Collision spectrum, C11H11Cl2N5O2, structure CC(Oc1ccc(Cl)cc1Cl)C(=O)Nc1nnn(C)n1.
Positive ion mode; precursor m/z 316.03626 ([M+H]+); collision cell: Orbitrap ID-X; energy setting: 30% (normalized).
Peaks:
42.03362 [29] = C2H4N+ | 55.01752 [70] = C3H3O+ | 71.04735 [65] | 98.07084 [50] | 99.05358 [46] = C2H5N5+
100.06127 [336] = C2H6N5+ | 108.05509 [56] | 112.05006 [39] | 112.06128 [39] = C3H6N5+ | 126.04056 [39] = C3H4N5O+
126.06586 [77] | 126.07688 [449] = C4H8N5+ | 127.03188 [31] | 127.08473 [36] = C4H9N5+ | 136.06130 [238] = C5H6N5+
154.07176 [486] = C5H8N5O+ | 155.02670 [83] | 155.07960 [999] = C5H9N5O+ | 188.98633 [339] = C8H7Cl2O+ | 316.03714 [32]
